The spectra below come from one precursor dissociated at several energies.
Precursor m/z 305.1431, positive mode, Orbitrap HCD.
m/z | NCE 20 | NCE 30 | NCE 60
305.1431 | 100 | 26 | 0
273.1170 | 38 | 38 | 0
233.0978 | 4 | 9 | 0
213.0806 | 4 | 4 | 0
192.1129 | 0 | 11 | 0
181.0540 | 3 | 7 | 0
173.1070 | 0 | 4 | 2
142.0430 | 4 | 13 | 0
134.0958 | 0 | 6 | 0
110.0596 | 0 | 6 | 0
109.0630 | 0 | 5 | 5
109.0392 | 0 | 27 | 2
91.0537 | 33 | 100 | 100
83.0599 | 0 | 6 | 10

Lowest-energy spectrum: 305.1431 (C15H21N4OS+) on top. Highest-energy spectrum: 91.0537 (C7H7+) on top.
What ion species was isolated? [M+H]+
Assign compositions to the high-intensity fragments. 273.1170 C14H17N4S+, 142.0430 C5H8N3S+, 91.0537 C7H7+, 83.0599 C4H7N2+
From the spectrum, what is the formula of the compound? C15H20N4OS
Compound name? 1-benzyl-4-[3-(methoxymethyl)-1,2,4-thiadiazol-5-yl]piperazine
Predicted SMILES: COCc1nsc(N2CCN(Cc3ccccc3)CC2)n1
